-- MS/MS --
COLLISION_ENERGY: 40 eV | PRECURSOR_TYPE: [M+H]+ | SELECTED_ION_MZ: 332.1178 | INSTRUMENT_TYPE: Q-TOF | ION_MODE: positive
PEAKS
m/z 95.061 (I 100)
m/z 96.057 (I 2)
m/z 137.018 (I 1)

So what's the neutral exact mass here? 331.1103
Which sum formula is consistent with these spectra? C15H17N5O2S
Assign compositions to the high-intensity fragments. 95.061 C5H7N2+
Which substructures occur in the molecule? tertiary amine, morpholine, thiophene, pyrazole
Inferred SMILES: Cn1cc(CN2CCOCC2c2nc(-c3cccs3)no2)cn1
